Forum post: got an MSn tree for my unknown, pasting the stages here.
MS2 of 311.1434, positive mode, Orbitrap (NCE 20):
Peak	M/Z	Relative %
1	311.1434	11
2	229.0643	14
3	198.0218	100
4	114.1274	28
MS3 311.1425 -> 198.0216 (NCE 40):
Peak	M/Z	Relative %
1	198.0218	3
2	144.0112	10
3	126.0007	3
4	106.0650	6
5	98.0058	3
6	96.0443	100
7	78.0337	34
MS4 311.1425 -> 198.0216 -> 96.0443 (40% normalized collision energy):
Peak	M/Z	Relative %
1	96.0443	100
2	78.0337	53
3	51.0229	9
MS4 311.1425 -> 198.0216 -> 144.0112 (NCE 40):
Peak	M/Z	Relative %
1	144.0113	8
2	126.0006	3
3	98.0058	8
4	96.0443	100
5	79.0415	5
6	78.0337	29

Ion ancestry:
C15H23N2O3S+ -(C7H15N)-> C8H8NO3S+ -(C3H2O2S)-> C5H6NO+
C15H23N2O3S+ -(C7H15N)-> C8H8NO3S+ -(C3H2O)-> C5H6NO2S+
1. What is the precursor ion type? [M+H]+
2. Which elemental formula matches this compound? C15H22N2O3S
3. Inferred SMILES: CC(C(=O)N(C)C1CCCCC1)S(=O)(=O)c1ccccn1
